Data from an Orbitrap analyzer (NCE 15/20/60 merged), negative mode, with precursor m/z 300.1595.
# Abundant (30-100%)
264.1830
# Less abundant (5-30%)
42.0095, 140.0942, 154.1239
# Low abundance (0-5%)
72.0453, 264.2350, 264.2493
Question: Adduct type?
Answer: [M+Cl]-
Question: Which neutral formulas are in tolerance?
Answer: C13H23N5O (-0.6 ppm), C12H27NO5 (+4.4 ppm), C10H24FN5O2 (-4.9 ppm)
Question: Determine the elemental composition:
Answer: C13H23N5O
Question: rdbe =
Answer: 5
Question: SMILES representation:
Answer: CC(CN(C)C(=O)C1CCCC1(C)C)c1nn[nH]n1
